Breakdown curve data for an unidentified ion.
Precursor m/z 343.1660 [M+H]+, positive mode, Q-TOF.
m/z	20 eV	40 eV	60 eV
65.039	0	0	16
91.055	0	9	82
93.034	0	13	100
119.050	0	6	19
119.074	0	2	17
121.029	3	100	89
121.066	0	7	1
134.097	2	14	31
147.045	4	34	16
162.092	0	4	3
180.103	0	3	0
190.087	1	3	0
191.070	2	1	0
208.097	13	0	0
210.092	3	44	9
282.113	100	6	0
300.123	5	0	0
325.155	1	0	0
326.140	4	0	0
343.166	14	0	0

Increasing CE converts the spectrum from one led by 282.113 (C17H16NO3+) to one led by 93.034 (C6H5O+).
Formula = C19H22N2O4
Smiles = Cc1cccc(NC(=O)C(C)Oc2cccc(C(=O)NCCO)c2)c1
Name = N-(2-hydroxyethyl)-3-{1-[(3-methylphenyl)carbamoyl]ethoxy}benzamide
